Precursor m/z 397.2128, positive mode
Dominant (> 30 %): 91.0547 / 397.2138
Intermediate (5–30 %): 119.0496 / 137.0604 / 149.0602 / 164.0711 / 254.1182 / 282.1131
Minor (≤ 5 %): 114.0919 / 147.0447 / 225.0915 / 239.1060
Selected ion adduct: [M+H]+. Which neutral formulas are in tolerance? C16H34ClN4O3P (-0.5 ppm), C18H31F3N2O2S (-0.8 ppm), C23H28N2O4 (+1.6 ppm), C18H26F2N6O2 (-7.6 ppm); 78 CHNOPSFCl formulas within 10 ppm. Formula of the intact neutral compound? C23H28N2O4. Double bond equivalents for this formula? 11. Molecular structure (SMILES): CC1CN(Cc2ccc(C(=O)NCc3ccc4c(c3)OCCO4)cc2)CC(C)O1. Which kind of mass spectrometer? Bruker timsTOF Pro 2. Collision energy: 20/40/60 eV combined. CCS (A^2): 215.6.
